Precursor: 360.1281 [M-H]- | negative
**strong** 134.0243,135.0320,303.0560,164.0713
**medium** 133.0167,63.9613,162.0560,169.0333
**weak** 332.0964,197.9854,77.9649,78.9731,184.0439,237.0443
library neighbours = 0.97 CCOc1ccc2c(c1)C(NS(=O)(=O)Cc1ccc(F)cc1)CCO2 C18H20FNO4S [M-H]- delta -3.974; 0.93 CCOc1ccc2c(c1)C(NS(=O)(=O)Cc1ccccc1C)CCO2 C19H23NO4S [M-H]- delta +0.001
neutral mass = 361.1348
formula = C19H23NO4S
rdbe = 9
smiles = CCOc1ccc2c(c1)C(NS(=O)(=O)Cc1cccc(C)c1)CCO2
name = N-(6-ethoxy-3,4-dihydro-2H-1-benzopyran-4-yl)-1-(3-methylphenyl)methanesulfonamide
instrument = Bruker timsTOF Pro 2
collision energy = 40 eV
ccs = 185.1
